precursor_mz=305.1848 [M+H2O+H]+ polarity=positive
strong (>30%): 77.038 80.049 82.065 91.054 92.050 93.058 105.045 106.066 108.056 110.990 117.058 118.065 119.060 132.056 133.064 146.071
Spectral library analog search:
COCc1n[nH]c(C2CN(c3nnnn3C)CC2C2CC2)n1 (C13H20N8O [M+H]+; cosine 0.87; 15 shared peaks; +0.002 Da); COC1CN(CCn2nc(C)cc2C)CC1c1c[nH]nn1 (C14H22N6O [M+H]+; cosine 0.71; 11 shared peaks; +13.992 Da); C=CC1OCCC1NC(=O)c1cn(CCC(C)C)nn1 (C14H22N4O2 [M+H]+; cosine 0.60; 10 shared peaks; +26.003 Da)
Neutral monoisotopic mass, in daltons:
286.1681
Possible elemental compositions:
C7H20F2N8O2 (-2.7 ppm), C17H22N2O2 (-4.1 ppm), C8H24FN6O2P (-4.5 ppm), C12H25F3N2S (-7.3 ppm), C15H27O3P (-9.9 ppm); 16 CHNOPSFCl formulas within 10 ppm
Neutral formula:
C17H22N2O2
Give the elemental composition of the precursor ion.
C17H25N2O3+
Annotated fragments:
146.071 C10H10O+; 118.065 C8H8N+; 117.058 C8H7N+; 105.045 C6H5N2+; 92.050 C6H6N+; 91.054 C7H7+; 80.049 C5H6N+; 77.038 C6H5+
Marker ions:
91.054 = benzyl/tropylium; 77.038 = phenyl
SMILES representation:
CC(NC(=O)C1CC(=O)N(C)C1)c1ccc2c(c1)CCC2
Which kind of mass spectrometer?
Bruker timsTOF Pro 2
Collision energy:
60 eV
Collision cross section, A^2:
170.9
